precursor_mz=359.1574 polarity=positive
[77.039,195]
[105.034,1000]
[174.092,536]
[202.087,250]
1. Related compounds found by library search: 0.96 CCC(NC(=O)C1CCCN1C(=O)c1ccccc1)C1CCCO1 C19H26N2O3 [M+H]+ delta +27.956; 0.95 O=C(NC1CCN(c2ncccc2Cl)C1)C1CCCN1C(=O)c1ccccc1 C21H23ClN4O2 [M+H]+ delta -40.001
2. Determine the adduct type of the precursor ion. [M+H]+
3. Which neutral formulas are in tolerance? C20H20F2N2O2 (+2.3 ppm), C15H21ClF2N6 (+4.7 ppm), C15H29ClFO4P (+7.0 ppm); 74 CHNOPSFCl formulas within 10 ppm
4. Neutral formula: C20H20F2N2O2
5. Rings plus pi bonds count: 11
6. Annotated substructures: amide, benzene ring, pyrrolidine, aryl fluoride
7. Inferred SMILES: O=C(NCCc1c(F)cccc1F)C1CCCN1C(=O)c1ccccc1
8. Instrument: Bruker timsTOF Pro 2
9. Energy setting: stepped 20/40/60 eV
10. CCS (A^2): 180.3
